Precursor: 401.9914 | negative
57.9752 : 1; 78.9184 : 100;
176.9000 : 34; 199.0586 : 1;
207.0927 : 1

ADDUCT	[M-H]-
FORMULA	C17H14BrN3O2S
FRAGMENTS	176.9000 C2BrN3S-; 78.9184 Br-
DIAGNOSTIC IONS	78.9184 = bromide
GROUPS	carboxylic acid, thioether, benzene ring, aryl bromide
NAME	Lesinurad
SMILES	O=C(O)CSc1nnc(Br)n1-c1ccc(C2CC2)c2ccccc12
INSTRUMENT	Orbitrap ID-X
COLLISION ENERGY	60% (normalized)
